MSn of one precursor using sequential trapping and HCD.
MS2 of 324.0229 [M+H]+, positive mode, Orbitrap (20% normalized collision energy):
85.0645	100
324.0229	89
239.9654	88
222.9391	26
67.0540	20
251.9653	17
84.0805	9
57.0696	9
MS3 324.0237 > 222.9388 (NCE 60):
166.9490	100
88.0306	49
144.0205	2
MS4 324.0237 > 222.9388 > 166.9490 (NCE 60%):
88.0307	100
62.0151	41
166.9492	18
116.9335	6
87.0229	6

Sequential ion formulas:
C14H15BrNO3+ -(C5H11NO)-> C9H4BrO2+ -(C2O2)-> C7H4Br+
Which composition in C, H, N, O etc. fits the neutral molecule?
C14H14BrNO3
What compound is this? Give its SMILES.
O=C(NCC1CCCO1)c1cc2cc(Br)ccc2o1
